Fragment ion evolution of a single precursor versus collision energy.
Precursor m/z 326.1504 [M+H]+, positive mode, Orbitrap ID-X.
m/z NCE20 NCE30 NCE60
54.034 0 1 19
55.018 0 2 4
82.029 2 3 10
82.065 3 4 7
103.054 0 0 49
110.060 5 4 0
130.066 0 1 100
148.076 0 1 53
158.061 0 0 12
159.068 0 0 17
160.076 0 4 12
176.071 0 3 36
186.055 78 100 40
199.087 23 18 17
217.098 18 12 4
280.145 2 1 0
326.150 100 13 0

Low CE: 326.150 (C18H20N3O3+) most intense. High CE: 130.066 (C9H8N+) most intense.
fragments: 217.098 C12H13N2O2+; 199.087 C12H11N2O+; 186.055 C11H8NO2+; 160.076 C10H10NO+; 159.068 C10H9NO+; 158.061 C10H8NO+; 130.066 C9H8N+; 82.029 C4H4NO+
formula: C18H19N3O3
smiles: c12cc(C(=O)N(C)Cc3conc3CC)ccc1c(C)cc(=O)[nH]2
